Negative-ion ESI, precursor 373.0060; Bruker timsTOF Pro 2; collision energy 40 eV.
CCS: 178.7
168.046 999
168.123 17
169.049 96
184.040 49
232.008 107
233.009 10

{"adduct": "[M-H]-", "neutral_mass": "374.0128", "formula": "C17H11ClN2O4S", "fragments": "232.008 C11H6NO3S-, 168.046 C11H6NO-", "smiles": "O=C1Nc2ccc(S(=O)(=O)Nc3cc(Cl)ccc3O)c3cccc1c23", "name": "N-(5-chloro-2-hydroxyphenyl)-3-oxo-2-azatricyclo[6.3.1.0,4,12]dodeca-1(11),4(12),5,7,9-pentaene-9-sulfonamide"}
